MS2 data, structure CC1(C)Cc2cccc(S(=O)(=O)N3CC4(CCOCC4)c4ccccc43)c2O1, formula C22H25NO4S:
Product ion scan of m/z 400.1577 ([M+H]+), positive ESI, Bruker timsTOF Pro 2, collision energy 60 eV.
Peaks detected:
<Mz>130.066 143.074 117.059 161.084 189.116</Mz>
<intensity>100 18 5 4 3</intensity>
CCS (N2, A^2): 188.7
